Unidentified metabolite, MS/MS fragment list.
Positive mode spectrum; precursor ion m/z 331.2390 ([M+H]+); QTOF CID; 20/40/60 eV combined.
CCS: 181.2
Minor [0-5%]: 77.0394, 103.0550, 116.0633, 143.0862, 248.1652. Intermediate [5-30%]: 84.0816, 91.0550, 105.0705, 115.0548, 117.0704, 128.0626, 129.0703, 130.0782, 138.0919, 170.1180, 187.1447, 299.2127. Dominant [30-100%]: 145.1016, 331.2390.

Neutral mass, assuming [M+H]+: 331.2390 - 1.0073 = 330.2317 Da.
Mass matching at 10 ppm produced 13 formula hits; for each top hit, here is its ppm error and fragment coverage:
C20H30N2O2 +3.0 ppm, 99%
C13H27FN8O +7.7 ppm, 51%
C25H30 -9.2 ppm, 72%
The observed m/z 84.0816 matches C5H10N+, which is contained in C20H30N2O2 and absent from C25H30.
Fragment-based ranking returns C20H30N2O2; error = +3.0 ppm, RDBE = 7.
So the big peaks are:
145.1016 C11H13+, loss of C9H18N2O2
130.0782 C10H10+, loss of C10H21N2O2
129.0703 C10H9+, loss of C10H22N2O2
117.0704 C9H9+, loss of C11H22N2O2
115.0548 C9H7+, loss of C11H24N2O2
105.0705 C8H9+, loss of C12H22N2O2
84.0816 C5H10N+, loss of C15H21NO2; tetrahydropyridinium (piperidine type)
Substructures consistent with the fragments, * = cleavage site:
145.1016 *C1CC(c2cccc(C)c2)C1
130.0782 *c1cccc(C2CC(*)C2)c1
129.0703 *c1cccc(C2CC(*)C2)c1
105.0705 *C(*)c1cccc(C)c1
Identified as COCCC(=O)N1CCC(NC2CC(c3cccc(C)c3)C2)CC1 (molecular formula C20H30N2O2).
